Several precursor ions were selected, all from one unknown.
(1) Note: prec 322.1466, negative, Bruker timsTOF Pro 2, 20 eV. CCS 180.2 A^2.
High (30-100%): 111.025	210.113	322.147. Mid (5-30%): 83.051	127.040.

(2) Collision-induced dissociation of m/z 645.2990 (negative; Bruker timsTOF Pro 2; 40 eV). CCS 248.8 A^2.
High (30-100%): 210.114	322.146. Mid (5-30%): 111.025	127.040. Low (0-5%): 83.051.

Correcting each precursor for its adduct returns 323.1539 from 322.1466 as [M-H]-; 323.1531 from 645.2990 as [2M-H]-.
{"formula": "C17H22FNO4", "fragments": "from the [2M-H]- precursor, 322.146 C17H21FNO4-, 210.114 C11H16NO3-, 127.040 C6H7O3-, 111.025 C6H4FO-", "smiles": "c1cc(OC2CCN(C(=O)CC(C)CC(=O)O)CC2)ccc1F"}
